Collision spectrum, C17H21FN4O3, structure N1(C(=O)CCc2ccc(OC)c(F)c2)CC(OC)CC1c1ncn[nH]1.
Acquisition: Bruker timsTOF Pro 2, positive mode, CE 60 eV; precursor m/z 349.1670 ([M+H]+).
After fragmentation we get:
0-5%: 96.0568; 109.0461; 124.0333
5-30%: 68.0509; 70.0414; 77.0397; 78.0347; 100.0766; 105.0344; 137.0828
30-100%: 120.0564; 139.0564
